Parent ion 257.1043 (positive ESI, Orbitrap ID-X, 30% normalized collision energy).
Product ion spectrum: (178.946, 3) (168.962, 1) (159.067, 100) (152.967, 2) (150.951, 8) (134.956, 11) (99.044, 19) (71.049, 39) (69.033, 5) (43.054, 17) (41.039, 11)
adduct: [M+H]+
formula: C13H12N4O2
groups: benzene ring; pyrazole
smiles: c1ccc2c(-c3noc(C4CCOC4)n3)n[nH]c2c1
